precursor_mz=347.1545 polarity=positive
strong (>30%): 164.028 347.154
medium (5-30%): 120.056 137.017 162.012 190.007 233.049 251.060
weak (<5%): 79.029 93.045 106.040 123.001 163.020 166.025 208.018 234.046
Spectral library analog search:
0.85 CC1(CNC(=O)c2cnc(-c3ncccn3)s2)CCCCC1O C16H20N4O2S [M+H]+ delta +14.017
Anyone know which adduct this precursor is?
[M+H]+
What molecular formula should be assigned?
C17H22N4O2S
What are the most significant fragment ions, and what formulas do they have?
251.060 C10H11N4O2S+; 190.007 C8H4N3OS+; 164.028 C7H6N3S+
Structure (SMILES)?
CC1CCCCC1OCCNC(=O)c1cnc(-c2ncccn2)s1
Instrument:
Bruker timsTOF Pro 2
Collision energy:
stepped 20/40/60 eV
Collision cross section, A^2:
189.5
